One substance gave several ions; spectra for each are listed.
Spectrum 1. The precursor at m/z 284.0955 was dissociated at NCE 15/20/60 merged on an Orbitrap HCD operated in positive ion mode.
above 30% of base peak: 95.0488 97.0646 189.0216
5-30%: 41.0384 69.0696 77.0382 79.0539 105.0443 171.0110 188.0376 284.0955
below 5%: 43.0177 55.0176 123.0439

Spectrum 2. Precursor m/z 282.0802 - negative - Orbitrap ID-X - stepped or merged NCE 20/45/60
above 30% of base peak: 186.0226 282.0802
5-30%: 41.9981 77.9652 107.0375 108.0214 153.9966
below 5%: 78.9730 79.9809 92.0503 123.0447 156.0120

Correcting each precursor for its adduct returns 283.0882 from 284.0955 as [M+H]+; 283.0875 from 282.0802 as [M-H]-.
Question: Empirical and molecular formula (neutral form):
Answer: C13H17NO4S
Question: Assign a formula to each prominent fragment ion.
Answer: from the [M+H]+ precursor, 171.0110 C7H7O3S+, 97.0646 C6H9O+, 95.0488 C6H7O+, 79.0539 C6H7+, 69.0696 C5H9+
Question: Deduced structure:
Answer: COc1ccccc1S(=O)(=O)NC(=O)C1CC1(C)C
Question: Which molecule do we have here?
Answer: (1S)-N-(2-methoxybenzenesulfonyl)-2,2-dimethylcyclopropane-1-carboxamide
